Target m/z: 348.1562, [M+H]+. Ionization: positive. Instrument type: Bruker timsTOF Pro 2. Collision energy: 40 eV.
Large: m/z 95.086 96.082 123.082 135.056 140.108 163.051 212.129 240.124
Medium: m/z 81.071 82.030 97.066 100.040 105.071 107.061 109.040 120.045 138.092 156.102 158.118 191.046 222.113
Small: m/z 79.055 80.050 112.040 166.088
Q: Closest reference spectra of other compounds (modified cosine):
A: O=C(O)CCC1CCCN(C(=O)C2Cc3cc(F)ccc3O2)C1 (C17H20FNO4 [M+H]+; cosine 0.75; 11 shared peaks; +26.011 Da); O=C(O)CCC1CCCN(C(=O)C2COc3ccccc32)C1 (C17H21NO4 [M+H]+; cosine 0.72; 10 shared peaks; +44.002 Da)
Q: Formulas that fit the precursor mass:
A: C18H17N7O (-1.5 ppm), C17H21N3O5 (+2.3 ppm), C12H22ClF4N5 (-3.1 ppm), C16H22N5O2P (-6.3 ppm), C17H24ClF2NO2 (+7.4 ppm); 60 CHNOPSFCl formulas within 10 ppm
Q: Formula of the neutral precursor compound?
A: C17H21N3O5
Q: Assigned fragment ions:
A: 163.051 C8H7N2O2+; 140.108 C8H14NO+; 135.056 C7H7N2O+; 123.082 C8H11O+; 96.082 C6H10N+
Q: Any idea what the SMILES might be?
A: O=C(O)CCC1CCCN(C(=O)CCc2nc(-c3ccoc3)no2)C1
Q: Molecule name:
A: 3-(1-{3-[3-(furan-3-yl)-1,2,4-oxadiazol-5-yl]propanoyl}piperidin-3-yl)propanoic acid
